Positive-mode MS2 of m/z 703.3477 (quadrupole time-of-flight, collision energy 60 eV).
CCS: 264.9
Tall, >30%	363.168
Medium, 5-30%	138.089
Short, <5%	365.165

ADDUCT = [2M+Na]+
NEUTRAL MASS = 340.1787
FORMULA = C20H24N2O3
FRAGMENTS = 363.168 C20H24N2NaO3+, 138.089 C6H13NNaO+
SMILES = CN(CC1CC(O)C1)C(=O)NCc1ccc(Oc2ccccc2)cc1
